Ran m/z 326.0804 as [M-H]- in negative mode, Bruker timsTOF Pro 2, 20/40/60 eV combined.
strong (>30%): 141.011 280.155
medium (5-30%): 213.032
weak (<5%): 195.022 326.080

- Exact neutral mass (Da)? 327.0874
- Which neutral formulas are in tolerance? C15H18ClNO5 (+1.0 ppm), C11H19F2N3O2S2 (-3.1 ppm), C14H13N7OS (-7.8 ppm); 69 CHNOPSFCl formulas within 10 ppm
- Which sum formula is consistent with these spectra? C15H18ClNO5
- Ion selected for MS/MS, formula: C15H17ClNO5-
- Substructures: carboxylic acid; amide; benzene ring; morpholine; aryl chloride
- Give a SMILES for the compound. Cc1ccc(Cl)c(OC(C)C(=O)N2CCOCC2C(=O)O)c1
